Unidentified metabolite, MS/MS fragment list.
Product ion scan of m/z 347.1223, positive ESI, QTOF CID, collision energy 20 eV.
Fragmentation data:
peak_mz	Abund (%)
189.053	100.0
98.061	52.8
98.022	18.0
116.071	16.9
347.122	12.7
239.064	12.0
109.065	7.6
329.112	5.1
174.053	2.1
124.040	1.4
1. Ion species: [M+H]+
2. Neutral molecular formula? C15H17F3N2O4
3. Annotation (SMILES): O=C(NC1CC(C(=O)O)C1)NC(c1ccc(OC)cc1)C(F)(F)F
